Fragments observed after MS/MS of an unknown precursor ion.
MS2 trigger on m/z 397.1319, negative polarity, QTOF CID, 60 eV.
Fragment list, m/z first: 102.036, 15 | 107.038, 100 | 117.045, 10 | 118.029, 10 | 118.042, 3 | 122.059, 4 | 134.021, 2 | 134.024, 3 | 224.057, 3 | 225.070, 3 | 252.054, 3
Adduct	[M-H]-
Formula	C23H18N4O3
Name	N-{2-[(3-methoxyphenyl)carbamoyl]phenyl}quinoxaline-2-carboxamide
Smiles	n1c(C(=O)Nc2ccccc2C(=O)Nc2cccc(OC)c2)cnc2ccccc12
